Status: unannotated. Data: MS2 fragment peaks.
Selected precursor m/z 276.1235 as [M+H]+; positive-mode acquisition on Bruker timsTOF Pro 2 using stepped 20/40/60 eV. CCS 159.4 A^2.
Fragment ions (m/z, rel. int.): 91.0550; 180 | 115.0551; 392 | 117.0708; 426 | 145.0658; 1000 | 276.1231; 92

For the [M+H]+ case the neutral comes to 276.1235 - 1.0073 = 275.1162 Da.
Neutral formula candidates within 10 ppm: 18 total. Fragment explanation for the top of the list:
C15H17NO4 +1.7 ppm, 100%
C9H18N5O3P +5.4 ppm, 80%
C8H14FN7O3 +7.3 ppm, 100%
C13H14FN5O -7.3 ppm, 100%
Fragment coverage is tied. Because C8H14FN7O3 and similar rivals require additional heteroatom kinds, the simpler C15H17NO4 is chosen (+1.7 ppm; RDBE 8).
Fragment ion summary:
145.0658 C10H9O+, loss of C5H9NO3
117.0708 C9H9+, loss of C6H9NO4
115.0551 C9H7+, loss of C6H11NO4
91.0550 C7H7+, loss of C8H11NO4; benzyl/tropylium
Pieces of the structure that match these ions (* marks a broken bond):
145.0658 *C(=O)c1cccc2c1CCC2
117.0708 *c1cccc2c1CCC2
115.0551 *c1cccc2c1CCC2
Spectrum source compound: O=C(O)C1CN(C(=O)c2cccc3c2CCC3)CCO1, C15H17NO4.
Some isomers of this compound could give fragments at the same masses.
